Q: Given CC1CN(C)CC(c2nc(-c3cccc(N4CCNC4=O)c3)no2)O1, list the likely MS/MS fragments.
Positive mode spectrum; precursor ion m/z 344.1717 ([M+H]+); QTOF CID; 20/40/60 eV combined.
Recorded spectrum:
strong (>30%): 86.0964 [C5H12N+] 114.0917 [C6H12NO+] 344.1722 [C17H22N5O3+]
medium (5-30%): 70.0652 [C4H8N+] 84.0808 [C5H10N+] 203.0933 [C10H11N4O+]
weak (<5%): 96.0809 [C6H10N+] 140.0715
CCS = 177.9
